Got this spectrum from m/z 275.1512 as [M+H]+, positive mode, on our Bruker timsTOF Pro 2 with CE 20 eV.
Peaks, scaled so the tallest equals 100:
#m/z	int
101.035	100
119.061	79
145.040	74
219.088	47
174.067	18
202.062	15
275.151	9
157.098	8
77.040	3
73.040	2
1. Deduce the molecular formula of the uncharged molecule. C14H18N4O2
2. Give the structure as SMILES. CC(C)(C)NC(=O)CNc1nc(-c2ccccc2)no1
